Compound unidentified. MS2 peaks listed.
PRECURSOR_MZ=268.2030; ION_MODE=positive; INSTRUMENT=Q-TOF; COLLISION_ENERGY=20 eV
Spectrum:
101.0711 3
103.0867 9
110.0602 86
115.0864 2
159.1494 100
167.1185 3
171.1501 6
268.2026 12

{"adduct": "[M+H]+", "neutral_mass": "267.1947", "precursor_ion": "C14H26N3O2+", "formula": "C14H25N3O2", "smiles": "CCN(CC(=O)NC(C)(C)C)Cc1c(C)noc1C"}
